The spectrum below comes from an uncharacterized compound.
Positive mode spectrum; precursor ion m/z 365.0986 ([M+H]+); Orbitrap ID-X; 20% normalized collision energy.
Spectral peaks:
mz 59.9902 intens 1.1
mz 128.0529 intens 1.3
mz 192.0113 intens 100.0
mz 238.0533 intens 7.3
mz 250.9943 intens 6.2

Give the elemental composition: C17H20N2O3S2
In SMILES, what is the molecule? CCOC(=O)c1c(-c2ccco2)csc1NC(=S)NC1CCCC1
